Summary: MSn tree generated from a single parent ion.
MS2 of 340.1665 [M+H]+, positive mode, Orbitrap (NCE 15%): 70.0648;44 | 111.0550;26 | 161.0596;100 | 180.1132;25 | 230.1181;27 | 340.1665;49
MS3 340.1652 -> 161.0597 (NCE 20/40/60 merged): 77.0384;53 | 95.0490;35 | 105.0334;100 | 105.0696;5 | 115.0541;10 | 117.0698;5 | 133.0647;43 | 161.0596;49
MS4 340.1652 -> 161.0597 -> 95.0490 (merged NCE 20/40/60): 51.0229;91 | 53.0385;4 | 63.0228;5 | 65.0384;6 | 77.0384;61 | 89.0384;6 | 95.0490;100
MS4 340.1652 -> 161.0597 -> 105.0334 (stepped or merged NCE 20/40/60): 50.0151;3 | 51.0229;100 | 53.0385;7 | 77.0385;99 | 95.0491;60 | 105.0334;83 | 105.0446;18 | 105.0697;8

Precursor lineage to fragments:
C19H22N3O3+ -(C9H13N3O)-> C10H9O2+ -(C4H2O)-> C6H7O+
C19H22N3O3+ -(C9H13N3O)-> C10H9O2+ -(C3H4O)-> C7H5O+
FORMULA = C19H21N3O3
SMILES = c1(C)nccc(OC2CCN(C(=O)CCC(=O)c3ccccc3)C2)n1
